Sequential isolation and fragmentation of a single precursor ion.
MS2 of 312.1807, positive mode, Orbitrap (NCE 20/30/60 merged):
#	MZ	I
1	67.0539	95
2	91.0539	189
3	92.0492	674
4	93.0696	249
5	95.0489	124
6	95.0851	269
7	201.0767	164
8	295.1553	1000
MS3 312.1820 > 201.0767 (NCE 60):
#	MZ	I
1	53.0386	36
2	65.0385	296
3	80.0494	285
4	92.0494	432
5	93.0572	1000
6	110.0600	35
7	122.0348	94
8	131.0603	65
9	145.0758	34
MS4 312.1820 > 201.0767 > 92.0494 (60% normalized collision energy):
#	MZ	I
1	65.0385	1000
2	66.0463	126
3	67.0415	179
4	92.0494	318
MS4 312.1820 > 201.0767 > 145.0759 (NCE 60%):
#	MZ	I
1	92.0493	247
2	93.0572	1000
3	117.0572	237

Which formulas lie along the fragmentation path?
C17H22N5O+ -(C7H13N)-> C10H9N4O+ -(C4H3N3O)-> C6H6N+
C17H22N5O+ -(C7H13N)-> C10H9N4O+ -(CN2O)-> C9H9N2+
Question: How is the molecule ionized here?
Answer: [M+H]+
Question: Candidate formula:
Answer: C17H21N5O
Question: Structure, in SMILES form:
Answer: NC1CC2CC(C(=O)Nc3cnn(Cc4cccnc4)c3)CC12
Question: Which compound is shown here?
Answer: rac-(1R,5R,6S)-6-amino-N-{1-[(pyridin-3-yl)methyl]-1H-pyrazol-4-yl}bicyclo[3.2.0]heptane-3-carboxamide
